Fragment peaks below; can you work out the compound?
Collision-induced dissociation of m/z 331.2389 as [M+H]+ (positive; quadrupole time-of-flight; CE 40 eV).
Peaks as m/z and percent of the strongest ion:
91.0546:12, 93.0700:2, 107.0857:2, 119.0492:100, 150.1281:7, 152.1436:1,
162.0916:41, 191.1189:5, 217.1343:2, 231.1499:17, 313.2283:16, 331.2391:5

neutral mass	330.2307
fragments	313.2283 C20H29N2O+, 231.1499 C14H19N2O+, 162.0916 C10H12NO+, 119.0492 C8H7O+, 91.0546 C7H7+
diagnostic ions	91.0546 = benzyl/tropylium
formula	C20H30N2O2
smiles	CN(C)C(=O)c1cccc(CN2CCCC2C2CCCCC2O)c1
